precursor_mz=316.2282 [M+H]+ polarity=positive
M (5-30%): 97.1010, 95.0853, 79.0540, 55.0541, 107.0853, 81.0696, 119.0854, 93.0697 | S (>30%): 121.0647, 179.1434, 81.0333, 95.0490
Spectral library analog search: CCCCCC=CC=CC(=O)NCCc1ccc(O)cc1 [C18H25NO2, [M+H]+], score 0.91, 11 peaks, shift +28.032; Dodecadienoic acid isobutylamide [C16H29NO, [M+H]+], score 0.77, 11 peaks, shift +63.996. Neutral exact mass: 315.2198. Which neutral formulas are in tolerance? C17H30FNO3 (-0.2 ppm), C13H29N7S (+1.3 ppm), C20H29NO2 (+3.5 ppm), C10H27F2N7O2 (+4.7 ppm). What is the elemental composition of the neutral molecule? C20H29NO2. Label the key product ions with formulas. 179.1434 C12H19O+, 121.0647 C8H9O+, 81.0333 C5H5O+. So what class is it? Phenols / 1-hydroxy-2-unsubstituted benzenoids. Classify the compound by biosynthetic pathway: Alkaloids / Peptide alkaloids / Simple amide alkaloids. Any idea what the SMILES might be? CCCCCCCC=CC=CC(=O)NCCc1ccc(O)cc1. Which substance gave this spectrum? (2E,4E)-N-[2-(4-hydroxyphenyl)ethyl]dodeca-2,4-dienamide. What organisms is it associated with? Anacyclus pyrethrum. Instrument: Orbitrap ID-X. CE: 30% (normalized).
